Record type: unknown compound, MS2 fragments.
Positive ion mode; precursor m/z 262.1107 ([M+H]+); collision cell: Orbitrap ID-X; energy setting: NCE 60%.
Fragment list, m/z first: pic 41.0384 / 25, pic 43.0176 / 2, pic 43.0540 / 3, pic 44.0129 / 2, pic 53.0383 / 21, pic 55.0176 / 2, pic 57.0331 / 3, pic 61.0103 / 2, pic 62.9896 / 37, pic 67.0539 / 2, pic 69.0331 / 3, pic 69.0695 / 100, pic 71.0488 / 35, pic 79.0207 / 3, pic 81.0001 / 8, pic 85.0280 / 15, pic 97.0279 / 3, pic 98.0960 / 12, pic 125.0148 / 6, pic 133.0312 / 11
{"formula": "C11H19NO4S", "smiles": "CS(=O)(=O)CC1(C(=O)NC2CCCC2)COC1"}
